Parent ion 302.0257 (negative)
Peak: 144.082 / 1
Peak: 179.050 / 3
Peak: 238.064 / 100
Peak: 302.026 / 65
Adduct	[M-H]-
Formula	C12H14ClNO4S
Groups	ester; methoxy; sulfonamide; benzene ring; aryl chloride
Smiles	COC(=O)c1ccc(S(=O)(=O)NCC2CC2)cc1Cl
Instrument	Bruker timsTOF Pro 2
Collision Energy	20 eV
Ccs	168.7
